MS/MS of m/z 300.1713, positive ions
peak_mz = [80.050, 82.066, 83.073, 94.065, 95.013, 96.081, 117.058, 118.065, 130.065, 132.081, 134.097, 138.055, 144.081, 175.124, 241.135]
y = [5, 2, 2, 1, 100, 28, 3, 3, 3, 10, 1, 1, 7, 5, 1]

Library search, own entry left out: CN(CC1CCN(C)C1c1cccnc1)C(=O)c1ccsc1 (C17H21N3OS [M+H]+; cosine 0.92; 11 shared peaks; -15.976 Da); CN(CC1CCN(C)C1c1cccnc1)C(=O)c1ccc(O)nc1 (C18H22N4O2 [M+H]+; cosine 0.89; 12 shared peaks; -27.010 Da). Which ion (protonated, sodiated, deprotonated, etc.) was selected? [M+H]+. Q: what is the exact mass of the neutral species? 299.1634. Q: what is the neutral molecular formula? C17H21N3O2. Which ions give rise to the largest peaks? 132.081 C9H10N+; 96.081 C6H10N+; 95.013 C5H3O2+. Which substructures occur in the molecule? amide, tertiary amine, pyridine, pyrrolidine, furan. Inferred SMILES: CN(CC1CCN(C)C1c1cccnc1)C(=O)c1ccoc1. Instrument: Bruker timsTOF Pro 2. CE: 40 eV. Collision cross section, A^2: 169.1.
